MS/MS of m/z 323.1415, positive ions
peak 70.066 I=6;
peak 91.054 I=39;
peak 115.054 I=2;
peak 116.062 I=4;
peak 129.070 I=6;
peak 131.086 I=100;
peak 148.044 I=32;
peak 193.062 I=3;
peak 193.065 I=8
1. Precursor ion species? [M+H]+
2. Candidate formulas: C9H16F6N6 (+0.5 ppm), C15H24ClFO4 (-1.5 ppm), C16H22N2O3S (-2.8 ppm), C24H18O (-4.8 ppm), C13H23ClF4O2 (+6.1 ppm); 46 CHNOPSFCl formulas within 10 ppm
3. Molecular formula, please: C16H22N2O3S
4. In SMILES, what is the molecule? CS(=O)(=O)N1CCCC1C(=O)NC1CCCc2ccccc21
5. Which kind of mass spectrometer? Bruker timsTOF Pro 2
6. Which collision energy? 20/40/60 eV combined
7. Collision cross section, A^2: 179.2
